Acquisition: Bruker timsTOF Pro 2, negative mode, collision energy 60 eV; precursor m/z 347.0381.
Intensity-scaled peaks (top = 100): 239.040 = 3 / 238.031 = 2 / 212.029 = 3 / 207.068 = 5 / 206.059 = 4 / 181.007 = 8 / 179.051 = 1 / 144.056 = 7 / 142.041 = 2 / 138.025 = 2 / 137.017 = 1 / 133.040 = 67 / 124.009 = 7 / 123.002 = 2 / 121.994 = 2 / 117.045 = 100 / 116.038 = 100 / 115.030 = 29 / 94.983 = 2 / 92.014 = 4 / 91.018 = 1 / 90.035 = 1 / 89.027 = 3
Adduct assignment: [M-H]-. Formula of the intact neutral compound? C13H12N6O2S2. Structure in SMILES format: CSc1ccc(NS(=O)(=O)c2cccc(-n3cnnn3)c2)cn1.
